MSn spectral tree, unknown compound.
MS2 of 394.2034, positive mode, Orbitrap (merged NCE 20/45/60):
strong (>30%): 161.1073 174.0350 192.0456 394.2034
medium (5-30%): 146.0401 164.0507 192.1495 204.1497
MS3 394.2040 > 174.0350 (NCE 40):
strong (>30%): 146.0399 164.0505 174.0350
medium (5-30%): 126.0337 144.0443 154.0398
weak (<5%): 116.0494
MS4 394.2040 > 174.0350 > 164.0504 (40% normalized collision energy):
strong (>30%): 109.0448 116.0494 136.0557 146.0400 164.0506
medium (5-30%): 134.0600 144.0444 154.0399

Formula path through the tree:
C22H25FN5O+ -(C12H20N4)-> C10H5FNO+
1. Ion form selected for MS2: [M+H]+
2. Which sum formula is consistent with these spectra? C22H24FN5O
3. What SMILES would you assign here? Cc1nc(C2CCN(C(=O)c3cc(F)cc4cccnc34)CC2)c2n1CCNC2
